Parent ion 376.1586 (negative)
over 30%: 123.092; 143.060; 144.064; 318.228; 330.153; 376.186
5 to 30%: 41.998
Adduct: [M+Cl]-
Formula: C20H24FN3O
Diagnostic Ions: 41.998 = cyanate
Smiles: CCN(CC)CCN1C(=O)c2ccccc2NC1c1cccc(F)c1
Instrument: Orbitrap ID-X
Collision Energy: NCE 20/30/60 merged
